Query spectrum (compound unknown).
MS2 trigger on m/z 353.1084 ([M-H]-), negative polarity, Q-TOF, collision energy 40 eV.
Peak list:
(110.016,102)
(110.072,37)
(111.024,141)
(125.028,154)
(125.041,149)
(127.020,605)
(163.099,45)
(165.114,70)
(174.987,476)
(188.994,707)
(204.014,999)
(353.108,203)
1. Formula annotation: C15H19FN4O3S
2. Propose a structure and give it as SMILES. c1(S(=O)(=O)NC2CCc3nc(CC)nn3C2)ccc(F)c(OC)c1
3. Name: N-{2-ethyl-5H,6H,7H,8H-[1,2,4]triazolo[1,5-a]pyridin-6-yl}-4-fluoro-3-methoxybenzene-1-sulfonamide
